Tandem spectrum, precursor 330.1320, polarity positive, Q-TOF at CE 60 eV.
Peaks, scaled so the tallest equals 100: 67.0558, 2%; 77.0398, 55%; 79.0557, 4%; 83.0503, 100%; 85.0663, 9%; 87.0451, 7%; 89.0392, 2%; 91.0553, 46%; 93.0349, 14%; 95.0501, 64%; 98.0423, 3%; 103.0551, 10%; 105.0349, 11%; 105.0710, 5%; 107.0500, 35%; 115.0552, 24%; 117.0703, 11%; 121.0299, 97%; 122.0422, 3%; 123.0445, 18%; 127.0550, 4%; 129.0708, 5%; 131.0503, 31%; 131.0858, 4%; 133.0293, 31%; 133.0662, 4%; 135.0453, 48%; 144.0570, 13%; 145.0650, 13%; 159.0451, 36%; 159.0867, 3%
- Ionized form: [M+H]+
- Candidate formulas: C16H18F3NO3 (+2.6 ppm), C10H19F3N5O2P (+5.7 ppm), C13H19N3O7 (+7.4 ppm), C11H16F5N5O (-8.4 ppm), C14H18ClF2N5 (+8.6 ppm); 51 CHNOPSFCl formulas within 10 ppm
- Composition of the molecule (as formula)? C16H18F3NO3
- Precursor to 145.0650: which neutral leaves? C6H10F3NO2
- Annotated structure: O=C(c1ccccc1OCC1CCCO1)N1CC(C(F)(F)F)C1
